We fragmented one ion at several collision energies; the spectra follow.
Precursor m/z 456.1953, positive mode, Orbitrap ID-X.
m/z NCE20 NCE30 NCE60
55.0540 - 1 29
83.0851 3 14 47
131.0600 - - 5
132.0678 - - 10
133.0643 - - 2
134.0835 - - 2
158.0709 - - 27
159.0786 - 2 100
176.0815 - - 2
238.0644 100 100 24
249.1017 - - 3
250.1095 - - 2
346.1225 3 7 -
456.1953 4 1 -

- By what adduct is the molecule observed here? [M+H]+
- Top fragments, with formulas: 238.0644 C10H12N3O2S+; 83.0851 C6H11+; 55.0540 C4H7+
- Empirical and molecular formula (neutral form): C24H29N3O4S
- Elucidated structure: COc1ccc(C2CC(c3cccc(NS(C)(=O)=O)c3)=NN2C(=O)C2CCCCC2)cc1
